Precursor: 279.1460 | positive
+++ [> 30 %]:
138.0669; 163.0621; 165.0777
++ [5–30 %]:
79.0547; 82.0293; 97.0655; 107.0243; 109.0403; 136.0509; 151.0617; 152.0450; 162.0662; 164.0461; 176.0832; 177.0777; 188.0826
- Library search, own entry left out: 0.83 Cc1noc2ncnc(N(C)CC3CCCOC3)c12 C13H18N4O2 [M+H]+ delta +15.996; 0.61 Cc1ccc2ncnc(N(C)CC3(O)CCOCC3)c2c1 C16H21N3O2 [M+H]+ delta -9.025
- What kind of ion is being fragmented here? [M+H]+
- Which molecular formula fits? C13H18N4O3
- Write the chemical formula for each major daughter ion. 177.0777 C8H9N4O+; 165.0777 C7H9N4O+; 163.0621 C7H7N4O+
- Name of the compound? 4-{[methyl({3-methyl-[1,2]oxazolo[5,4-d]pyrimidin-4-yl})amino]methyl}oxan-4-ol
- SMILES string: c12ncnc(N(C)CC3(O)CCOCC3)c1c(C)no2
- Instrument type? Bruker timsTOF Pro 2
- Which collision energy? 40 eV
- Collision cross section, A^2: 162.8
